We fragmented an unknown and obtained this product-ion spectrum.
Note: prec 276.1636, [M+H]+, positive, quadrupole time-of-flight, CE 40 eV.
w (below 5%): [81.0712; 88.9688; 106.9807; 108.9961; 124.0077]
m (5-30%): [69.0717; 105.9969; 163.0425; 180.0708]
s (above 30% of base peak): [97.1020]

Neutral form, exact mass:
275.1555
Elemental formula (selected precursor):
C13H26NO3S+
Major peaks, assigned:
180.0708 C6H14NO3S+; 163.0425 C6H11O3S+; 105.9969 C2H4NO2S+; 97.1020 C7H13+; 69.0717 C5H9+
Can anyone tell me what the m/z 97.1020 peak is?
C7H13+
The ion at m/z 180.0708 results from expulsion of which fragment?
C7H12
Molecular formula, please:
C13H25NO3S
Count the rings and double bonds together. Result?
2
Can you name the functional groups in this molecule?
amide, sulfone
Putative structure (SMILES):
CC(C)CS(=O)(=O)CC(=O)NC1CCC(C)CC1
